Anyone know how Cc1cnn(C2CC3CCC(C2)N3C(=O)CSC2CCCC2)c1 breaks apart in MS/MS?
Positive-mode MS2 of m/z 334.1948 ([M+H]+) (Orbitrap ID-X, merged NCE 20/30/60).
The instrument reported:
{67.0539, 13}; {68.0491, 11}; {69.0695, 3}; {91.0539, 2}; {93.0695, 7}; {110.0961, 100}; {184.0791, 8}; {192.1496, 24}; {252.1419, 9}; {266.1324, 11}; {334.1945, 68}
